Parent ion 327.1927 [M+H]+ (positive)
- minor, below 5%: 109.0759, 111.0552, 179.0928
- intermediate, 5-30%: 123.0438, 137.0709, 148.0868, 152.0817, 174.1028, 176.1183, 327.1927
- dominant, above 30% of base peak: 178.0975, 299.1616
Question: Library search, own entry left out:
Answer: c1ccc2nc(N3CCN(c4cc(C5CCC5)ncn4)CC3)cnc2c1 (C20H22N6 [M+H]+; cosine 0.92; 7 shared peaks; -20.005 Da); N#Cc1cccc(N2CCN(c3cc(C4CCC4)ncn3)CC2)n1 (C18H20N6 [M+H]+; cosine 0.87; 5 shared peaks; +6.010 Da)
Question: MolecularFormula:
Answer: C17H22N6O
Question: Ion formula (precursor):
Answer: C17H23N6O+
Question: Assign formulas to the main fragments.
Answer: 299.1616 C15H19N6O+; 178.0975 C9H12N3O+; 176.1183 C10H14N3+; 174.1028 C10H12N3+; 152.0817 C7H10N3O+; 148.0868 C8H10N3+; 137.0709 C7H9N2O+
Question: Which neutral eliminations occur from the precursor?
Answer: C2H4 (ethylene) to 299.1616
Question: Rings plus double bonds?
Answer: 10
Question: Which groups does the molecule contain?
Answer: methoxy; piperazine; pyrimidine
Question: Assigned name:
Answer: 4-cyclobutyl-6-[4-(6-methoxypyrimidin-4-yl)piperazin-1-yl]pyrimidine
Question: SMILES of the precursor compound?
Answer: C1(c2cc(N3CCN(c4cc(OC)ncn4)CC3)ncn2)CCC1
Question: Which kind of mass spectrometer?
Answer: Orbitrap ID-X
Question: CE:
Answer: NCE 45%
